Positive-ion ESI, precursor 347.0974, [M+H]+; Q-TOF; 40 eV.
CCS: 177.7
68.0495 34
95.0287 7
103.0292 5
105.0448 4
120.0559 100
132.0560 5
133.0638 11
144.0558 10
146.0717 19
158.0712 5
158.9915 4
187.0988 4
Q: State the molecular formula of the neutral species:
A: C16H15FN4O2S
Q: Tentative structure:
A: N#Cc1ccnc(N2CCN(S(=O)(=O)c3ccc(F)cc3)CC2)c1
